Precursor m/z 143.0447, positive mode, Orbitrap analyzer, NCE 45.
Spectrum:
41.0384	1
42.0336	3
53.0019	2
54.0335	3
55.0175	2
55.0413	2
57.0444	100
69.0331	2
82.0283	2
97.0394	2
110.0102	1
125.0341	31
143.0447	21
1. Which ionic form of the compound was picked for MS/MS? [M+H]+
2. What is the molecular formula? C5H6N2O3
3. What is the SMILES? n1(C)[nH]cc(C(=O)O)c1=O
